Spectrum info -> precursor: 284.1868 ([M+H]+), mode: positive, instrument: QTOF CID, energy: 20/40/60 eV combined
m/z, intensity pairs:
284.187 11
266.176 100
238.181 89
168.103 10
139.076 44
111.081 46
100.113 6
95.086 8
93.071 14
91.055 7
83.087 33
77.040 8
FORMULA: C15H25NO4
RDBE: 4
GROUPS: carboxylic acid; amide
NAME: rac-2-({[(3aR,6aS)-hexahydro-2H-cyclopenta[b]furan-3a-yl]formamido}methyl)-2-ethylbutanoic acid
SMILES: CCC(CC)(CNC(=O)C12CCCC1OCC2)C(=O)O
